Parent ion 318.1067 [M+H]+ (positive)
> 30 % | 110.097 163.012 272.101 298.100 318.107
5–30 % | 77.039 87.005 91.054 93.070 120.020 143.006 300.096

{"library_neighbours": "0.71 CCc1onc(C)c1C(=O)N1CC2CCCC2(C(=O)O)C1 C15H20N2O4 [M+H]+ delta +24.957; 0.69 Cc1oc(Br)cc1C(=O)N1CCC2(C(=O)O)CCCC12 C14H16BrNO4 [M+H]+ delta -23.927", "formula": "C13H14F3N3O3", "precursor_ion": "C13H15F3N3O3+", "fragments": "298.100 C13H14F2N3O3+; 272.101 C12H13F3N3O+; 163.012 C5H2F3N2O+; 143.006 C5HF2N2O+; 110.097 C7H12N+", "smiles": "O=C(c1[nH]ncc1C(F)(F)F)N1CCC2(C(=O)O)CCCC12", "instrument": "Bruker timsTOF Pro 2", "collision_energy": "20/40/60 eV combined", "ccs": "162.8"}
